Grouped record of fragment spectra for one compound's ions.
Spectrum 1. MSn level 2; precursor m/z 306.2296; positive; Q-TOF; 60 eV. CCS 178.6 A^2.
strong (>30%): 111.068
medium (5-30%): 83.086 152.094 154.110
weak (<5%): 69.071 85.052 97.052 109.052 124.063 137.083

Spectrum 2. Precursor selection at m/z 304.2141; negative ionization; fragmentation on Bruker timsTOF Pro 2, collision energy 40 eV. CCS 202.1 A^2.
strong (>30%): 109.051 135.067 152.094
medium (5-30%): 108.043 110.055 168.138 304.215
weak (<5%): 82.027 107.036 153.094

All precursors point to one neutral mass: 305.2223 from 306.2296 as [M+H]+, 305.2214 from 304.2141 as [M-H]-.
- Determine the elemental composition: C16H27N5O
- Which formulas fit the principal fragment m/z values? from the [M+H]+ precursor, 154.110 C6H12N5+; 152.094 C6H10N5+; 111.068 C4H7N4+; 85.052 C2H5N4+; 83.086 C6H11+
- Predicted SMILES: CC1CC(C(=O)N2CCN(c3nc[nH]n3)CC2)CC(C)(C)C1
